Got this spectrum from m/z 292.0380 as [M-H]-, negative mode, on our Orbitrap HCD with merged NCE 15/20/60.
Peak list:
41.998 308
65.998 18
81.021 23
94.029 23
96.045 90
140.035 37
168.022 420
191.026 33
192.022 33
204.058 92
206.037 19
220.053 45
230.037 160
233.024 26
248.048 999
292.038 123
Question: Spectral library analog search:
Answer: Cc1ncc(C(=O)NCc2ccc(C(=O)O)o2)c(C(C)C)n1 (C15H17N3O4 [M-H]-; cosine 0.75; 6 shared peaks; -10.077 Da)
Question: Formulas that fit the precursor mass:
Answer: C13H12NO5P (-0.1 ppm), C14H12ClNO4 (-0.7 ppm), C12H8FN3O5 (+1.6 ppm), C8H13ClN5O3P (+2.8 ppm), C7H12ClN7O2S (-3.1 ppm); 26 CHNOPSFCl formulas within 5 ppm
Question: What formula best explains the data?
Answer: C14H12ClNO4
Question: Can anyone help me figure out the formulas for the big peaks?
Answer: 248.048 C13H11ClNO2-, 230.037 C13H9ClNO-, 204.058 C12H11ClN-, 168.022 C8H7ClNO-, 41.998 CNO-
Question: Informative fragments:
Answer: 41.998 = cyanate
Question: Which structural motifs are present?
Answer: carboxylic acid, amide, benzene ring, furan, aryl chloride
Question: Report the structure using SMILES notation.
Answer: Cc1cc(Cl)ccc1C(=O)NCc1ccc(C(=O)O)o1
Question: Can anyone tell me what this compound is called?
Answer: 5-{[(4-chloro-2-methylphenyl)formamido]methyl}furan-2-carboxylic acid
